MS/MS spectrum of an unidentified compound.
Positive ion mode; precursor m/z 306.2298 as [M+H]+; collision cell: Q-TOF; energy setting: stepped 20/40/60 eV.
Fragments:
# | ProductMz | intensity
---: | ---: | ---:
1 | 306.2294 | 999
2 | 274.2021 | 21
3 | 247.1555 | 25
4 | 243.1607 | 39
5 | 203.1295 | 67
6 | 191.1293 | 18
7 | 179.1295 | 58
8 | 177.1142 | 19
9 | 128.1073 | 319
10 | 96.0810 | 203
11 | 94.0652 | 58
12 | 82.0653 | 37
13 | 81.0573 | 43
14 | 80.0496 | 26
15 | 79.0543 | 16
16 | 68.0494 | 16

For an [M+H]+ ion, the uncharged species has mass 306.2298 - 1.0073 = 305.2225 Da.
Considering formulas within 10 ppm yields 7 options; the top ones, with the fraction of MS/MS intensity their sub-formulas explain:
C13H28FN5O2 -0.6 ppm, 68%
C14H32N3O2P -2.3 ppm, 90%
C16H27N5O +3.2 ppm, 96%
C13H31N5OS -7.9 ppm, 64%
Consensus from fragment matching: C16H27N5O (+3.2 ppm error, RDBE 6).
Observed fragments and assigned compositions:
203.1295 C11H15N4+, loss of C5H13NO
179.1295 C9H15N4+, loss of C7H13NO
128.1073 C7H14NO+, loss of C9H14N4
96.0810 C6H10N+, loss of C10H18N4O
94.0652 C6H8N+, loss of C10H20N4O
Annotation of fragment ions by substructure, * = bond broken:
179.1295 *N(C)c1cc(N2CCCC2)ncn1
128.1073 *CC1CC(OC)CN1C
96.0810 *CC1CC(*)CN1C
94.0652 *CC1CC(*)CN1C
The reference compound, COC1CC(CN(C)c2cc(N3CCCC3)ncn2)N(C)C1, has the formula C16H27N5O.
Chiral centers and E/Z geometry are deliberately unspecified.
